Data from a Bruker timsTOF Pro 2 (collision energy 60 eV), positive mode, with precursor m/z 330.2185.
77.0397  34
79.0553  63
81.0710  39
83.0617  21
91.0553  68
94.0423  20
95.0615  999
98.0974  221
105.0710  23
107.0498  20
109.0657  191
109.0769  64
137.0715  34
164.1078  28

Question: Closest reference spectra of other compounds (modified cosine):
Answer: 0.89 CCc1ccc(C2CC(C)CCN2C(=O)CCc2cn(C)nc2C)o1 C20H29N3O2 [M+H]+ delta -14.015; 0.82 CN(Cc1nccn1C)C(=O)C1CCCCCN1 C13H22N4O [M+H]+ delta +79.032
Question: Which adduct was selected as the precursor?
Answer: [M+H]+
Question: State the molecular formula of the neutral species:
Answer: C19H27N3O2
Question: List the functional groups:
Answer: amide, furan, pyrazole
Question: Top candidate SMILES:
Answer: CCc1ccc(C2CCCCCN2C(=O)CCc2cnn(C)c2)o1
